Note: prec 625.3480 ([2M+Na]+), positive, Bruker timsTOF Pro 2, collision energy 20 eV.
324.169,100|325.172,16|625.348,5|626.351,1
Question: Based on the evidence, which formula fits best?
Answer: C17H23N3O2
Question: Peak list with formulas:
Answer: 324.169 C17H23N3NaO2+
